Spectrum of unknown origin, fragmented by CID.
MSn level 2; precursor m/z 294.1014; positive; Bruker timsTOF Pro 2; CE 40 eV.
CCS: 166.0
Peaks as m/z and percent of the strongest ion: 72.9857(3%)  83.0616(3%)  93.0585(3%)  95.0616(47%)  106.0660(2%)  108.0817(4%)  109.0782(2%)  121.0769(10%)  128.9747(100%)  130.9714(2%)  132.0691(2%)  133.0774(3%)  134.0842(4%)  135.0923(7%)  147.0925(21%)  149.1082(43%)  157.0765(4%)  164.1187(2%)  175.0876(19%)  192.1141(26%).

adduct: [M+H]+
neutral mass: 293.0931
precursor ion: C14H17ClN3O2+
fragments: 192.1141 C10H14N3O+, 149.1082 C9H13N2+, 147.0925 C9H11N2+, 135.0923 C8H11N2+, 134.0842 C8H10N2+, 128.9747 C5H2ClO2+, 121.0769 C7H9N2+, 95.0616 C5H7N2+
formula: C14H16ClN3O2
rdbe: 8
groups: amide; piperidine; furan; pyrazole; aryl chloride
smiles: Cc1cc(C2CCCN(C(=O)c3ccc(Cl)o3)C2)n[nH]1
